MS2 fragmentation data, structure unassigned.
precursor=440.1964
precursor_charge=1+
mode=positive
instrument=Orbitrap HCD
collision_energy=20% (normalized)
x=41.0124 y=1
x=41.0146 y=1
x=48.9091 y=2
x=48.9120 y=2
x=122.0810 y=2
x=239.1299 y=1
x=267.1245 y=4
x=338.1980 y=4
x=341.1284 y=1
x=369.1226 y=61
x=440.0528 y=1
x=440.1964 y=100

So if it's [M+H]+, the molecule itself is 440.1964 - 1.0073 = 439.1891 Da.
Entry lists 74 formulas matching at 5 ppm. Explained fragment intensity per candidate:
C17H23F2N9O3 -0.2 ppm, 92%
C22H26ClN7O +0.9 ppm, 90%
C27H25N3O3 -1.1 ppm, 92%
Tie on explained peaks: C22H26ClN7O vs C27H25N3O3. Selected C22H26ClN7O at +0.9 ppm, RDBE 13.
Product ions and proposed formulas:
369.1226 C18H18ClN6O+, loss of pyrrolidine (C4H9N)
338.1980 C19H24N5O+, loss of C3H3ClN2
267.1245 C15H15N4O+, loss of C7H12ClN3
Interpreted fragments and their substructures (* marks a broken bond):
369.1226 *C(=O)C1CCCN(c2ccc3[nH]c(C4(n5cc(Cl)cn5)CC4)nc3n2)C1
338.1980 *C1(c2nc3nc(N4CCCC(C(=O)N5CCCC5)C4)ccc3[nH]2)CC1
267.1245 *C(=O)C1CCCN(c2ccc3[nH]c(C4(*)CC4)nc3n2)C1
It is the C22H26ClN7O compound drawn as O=C(C1CCCN(c2ccc3[nH]c(C4(n5cc(Cl)cn5)CC4)nc3n2)C1)N1CCCC1.
